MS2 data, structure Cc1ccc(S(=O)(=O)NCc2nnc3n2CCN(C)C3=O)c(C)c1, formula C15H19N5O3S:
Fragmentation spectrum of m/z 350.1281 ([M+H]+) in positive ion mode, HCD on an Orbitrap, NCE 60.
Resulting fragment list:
BIG PEAKS: 180.088 [C7H10N5O+], 105.070 [C8H9+], 153.077 [C6H9N4O+], 58.065 [C3H8N+], 151.061 [C6H7N4O+]. MID-SIZE PEAKS: 123.080, 111.055, 79.054, 96.055 [C4H6N3+], 114.029, 103.054 [C8H7+], 98.071, 110.058 [C4H6N4+], 167.056, 126.066, 95.049.
